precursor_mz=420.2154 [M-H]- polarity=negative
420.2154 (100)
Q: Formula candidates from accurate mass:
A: C22H27N7O2 (+0.1 ppm), C14H31N9O4S (+1.7 ppm), C12H33F2N9OS2 (+2.2 ppm), C12H33FN7O6P (+3.0 ppm); 45 CHNOPSFCl formulas within 5 ppm
Q: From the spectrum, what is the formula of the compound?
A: C22H27N7O2
Q: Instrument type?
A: Orbitrap ID-X
Q: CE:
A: NCE 20%
